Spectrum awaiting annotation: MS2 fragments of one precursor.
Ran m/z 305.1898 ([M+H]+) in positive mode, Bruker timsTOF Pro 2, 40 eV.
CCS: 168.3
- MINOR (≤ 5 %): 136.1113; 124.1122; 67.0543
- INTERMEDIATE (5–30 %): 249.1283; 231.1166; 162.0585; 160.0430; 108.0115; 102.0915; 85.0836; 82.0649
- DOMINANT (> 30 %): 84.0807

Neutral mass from [M+H]+: 305.1898 - 1.0073 = 304.1825 Da.
Formula: C14H28N2O3S, +1.5 ppm, RDBE 2 (one of 14 candidates at 10 ppm).
Sub-formulas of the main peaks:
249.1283 C10H21N2O3S+, loss of C4H8
231.1166 C10H19N2O2S+, loss of C4H10O
162.0585 C6H12NO2S+, loss of C8H17NO
160.0430 C6H10NO2S+, loss of C8H19NO
124.1122 C8H14N+, loss of C6H15NO3S
108.0115 C2H6NO2S+, loss of C12H23NO
102.0915 C5H12NO+, loss of C9H17NO2S
84.0807 C5H10N+, loss of C9H19NO3S
82.0649 C5H8N+, loss of C9H21NO3S
Bond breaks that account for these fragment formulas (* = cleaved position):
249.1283 *OC(C)(C)C(*)NCC1CCN(S(C)(=O)=O)C1
231.1166 *C(NCC1CCN(S(C)(=O)=O)C1)C(*)(C)C
162.0585 *CC1CCN(S(C)(=O)=O)C1
160.0430 *CC1CCN(S(C)(=O)=O)C1
We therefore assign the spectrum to CC1(C)CC(NCC2CCN(S(C)(=O)=O)C2)C(C)(C)O1, a compound of formula C14H28N2O3S.
